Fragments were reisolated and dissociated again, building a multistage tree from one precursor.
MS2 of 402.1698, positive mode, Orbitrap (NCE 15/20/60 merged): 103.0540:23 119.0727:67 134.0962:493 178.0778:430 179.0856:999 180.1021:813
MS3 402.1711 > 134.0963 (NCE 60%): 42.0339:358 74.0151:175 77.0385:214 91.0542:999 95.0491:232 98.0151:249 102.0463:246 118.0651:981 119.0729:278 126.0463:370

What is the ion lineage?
C25H24NO4+ -(C16H12O4)-> C9H12N+
1. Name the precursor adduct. [M+H]+
2. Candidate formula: C25H23NO4
3. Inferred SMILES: c1ccc2c(c1)-c1ccccc1C2COC(=O)N(C)C(Cc1ccccc1)C(=O)O
